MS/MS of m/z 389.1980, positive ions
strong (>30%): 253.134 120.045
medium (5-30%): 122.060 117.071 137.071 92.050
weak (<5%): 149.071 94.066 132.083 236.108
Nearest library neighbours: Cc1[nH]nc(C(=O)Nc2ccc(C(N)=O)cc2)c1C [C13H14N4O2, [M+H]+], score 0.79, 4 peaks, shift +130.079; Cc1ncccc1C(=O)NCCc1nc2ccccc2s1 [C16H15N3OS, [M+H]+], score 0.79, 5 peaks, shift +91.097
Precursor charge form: [M+H]+
What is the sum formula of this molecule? C23H24N4O2
Give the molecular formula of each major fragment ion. 253.134 C16H17N2O+, 122.060 C7H8NO+, 120.045 C7H6NO+
Can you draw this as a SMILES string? Cc1ccc(C(=O)NCc2ccc(C(C)NC(=O)c3ccc(C)nc3)cc2)cn1
MS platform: Bruker timsTOF Pro 2
Collision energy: 40 eV
Collision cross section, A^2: 192.9
